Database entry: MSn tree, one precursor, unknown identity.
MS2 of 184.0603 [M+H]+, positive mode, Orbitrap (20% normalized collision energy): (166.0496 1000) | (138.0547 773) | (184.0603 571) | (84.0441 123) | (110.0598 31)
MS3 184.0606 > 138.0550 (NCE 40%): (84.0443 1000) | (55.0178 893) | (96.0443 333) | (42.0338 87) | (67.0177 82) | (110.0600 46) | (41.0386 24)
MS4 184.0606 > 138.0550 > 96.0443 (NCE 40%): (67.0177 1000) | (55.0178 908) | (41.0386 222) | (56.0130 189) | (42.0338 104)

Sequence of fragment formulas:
C8H10NO4+ -(CH2O2)-> C7H8NO2+ -(C2H2O)-> C5H6NO+
Question: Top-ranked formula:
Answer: C8H9NO4
Question: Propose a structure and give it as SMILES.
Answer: Cc1cc(O)cc(=O)n1CC(=O)O
